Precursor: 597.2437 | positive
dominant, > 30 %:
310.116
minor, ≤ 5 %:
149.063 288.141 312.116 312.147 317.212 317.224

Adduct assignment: [2M+Na]+. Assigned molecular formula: C15H17N3O3. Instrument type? Bruker timsTOF Pro 2. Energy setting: 40 eV. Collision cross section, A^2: 256.4.
